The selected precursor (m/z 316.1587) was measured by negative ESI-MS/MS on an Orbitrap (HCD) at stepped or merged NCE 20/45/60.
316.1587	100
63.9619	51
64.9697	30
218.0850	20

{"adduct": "[M-H]-", "formula": "C15H27NO4S", "fragments": "218.0850 C9H16NO3S-; 64.9697 HO2S-; 63.9619 O2S-", "smiles": "O=S(=O)(CCC1CCOC1)NC1CCCC12CCOCC2"}
